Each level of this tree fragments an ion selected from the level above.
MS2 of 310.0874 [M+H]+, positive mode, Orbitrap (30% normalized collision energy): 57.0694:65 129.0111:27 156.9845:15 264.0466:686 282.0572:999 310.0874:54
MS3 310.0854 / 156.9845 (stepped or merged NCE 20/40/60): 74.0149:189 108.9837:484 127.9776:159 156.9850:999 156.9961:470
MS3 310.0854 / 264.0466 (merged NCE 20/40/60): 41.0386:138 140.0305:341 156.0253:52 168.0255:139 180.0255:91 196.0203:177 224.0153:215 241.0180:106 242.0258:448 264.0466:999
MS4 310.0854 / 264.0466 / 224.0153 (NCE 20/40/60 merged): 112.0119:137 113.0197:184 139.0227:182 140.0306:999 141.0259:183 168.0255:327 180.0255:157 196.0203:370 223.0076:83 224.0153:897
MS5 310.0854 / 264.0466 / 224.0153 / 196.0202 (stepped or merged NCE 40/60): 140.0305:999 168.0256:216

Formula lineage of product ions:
C15H14F2NO4+, minus C2H6O gives C13H8F2NO3+, minus C3H4 gives C10H4F2NO3+, minus CO gives C9H4F2NO2+
Formula: C15H13F2NO4
Class: Quinolines and derivatives / Quinolones and derivatives
Smiles: CCOC(=O)c1cn2c3c(c(F)c(F)cc3c1=O)OCC2C
